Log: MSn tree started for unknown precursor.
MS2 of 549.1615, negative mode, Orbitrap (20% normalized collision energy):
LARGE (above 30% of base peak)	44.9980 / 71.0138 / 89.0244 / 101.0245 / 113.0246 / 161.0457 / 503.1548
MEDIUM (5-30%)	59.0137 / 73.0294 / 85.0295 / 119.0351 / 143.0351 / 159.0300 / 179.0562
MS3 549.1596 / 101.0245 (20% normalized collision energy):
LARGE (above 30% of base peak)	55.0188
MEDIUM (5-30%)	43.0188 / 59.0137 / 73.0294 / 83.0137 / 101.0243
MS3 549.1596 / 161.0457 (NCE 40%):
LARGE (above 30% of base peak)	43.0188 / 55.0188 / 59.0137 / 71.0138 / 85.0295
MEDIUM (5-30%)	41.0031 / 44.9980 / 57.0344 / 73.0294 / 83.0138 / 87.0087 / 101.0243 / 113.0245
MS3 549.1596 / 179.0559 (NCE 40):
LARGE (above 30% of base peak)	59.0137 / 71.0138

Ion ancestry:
C26H29O13-, minus C22H24O10 gives C4H5O3-
C26H29O13-, minus C20H20O8 gives C6H9O5-
C26H29O13-, minus C20H18O7 gives C6H11O6-
- The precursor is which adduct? [M+HCOO]-
- So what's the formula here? C25H28O11
- Class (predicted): 2-arylbenzofuran flavonoids
- Best-matching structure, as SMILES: COc1cc(C(O)CCOC2OC(CO)C(O)C(O)C2O)cc2cc(-c3ccc4c(c3)OCO4)oc12
- In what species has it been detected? Styrax obassis
